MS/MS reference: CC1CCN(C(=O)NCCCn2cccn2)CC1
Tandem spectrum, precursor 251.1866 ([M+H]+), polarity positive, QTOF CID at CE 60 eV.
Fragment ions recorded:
69.0453 (18, C3H5N2+), 81.0450 (100, C4H5N2+), 82.0651 (4, C5H8N+), 83.0863 (11, C6H11+), 84.0809 (7, C5H10N+), 100.1132 (38, C6H14N+), 109.0769 (60, C6H9N2+), 126.0918 (13, C7H12NO+)
